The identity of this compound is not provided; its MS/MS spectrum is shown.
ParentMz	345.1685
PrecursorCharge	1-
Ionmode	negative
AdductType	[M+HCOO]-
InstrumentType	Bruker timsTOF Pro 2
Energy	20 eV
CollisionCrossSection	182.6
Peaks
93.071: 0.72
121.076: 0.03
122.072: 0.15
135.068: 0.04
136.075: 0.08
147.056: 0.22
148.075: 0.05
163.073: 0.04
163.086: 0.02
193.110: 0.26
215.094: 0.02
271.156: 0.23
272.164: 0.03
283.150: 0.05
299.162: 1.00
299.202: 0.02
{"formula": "C15H20N6O", "name": "3-[3-(but-3-yn-1-yl)-3H-diazirin-3-yl]-N-({5H,6H,7H,8H-[1,2,4]triazolo[4,3-a]pyridin-3-yl}methyl)propanamide", "smiles": "C#CCCC1(CCC(=O)NCc2nnc3n2CCCC3)N=N1"}
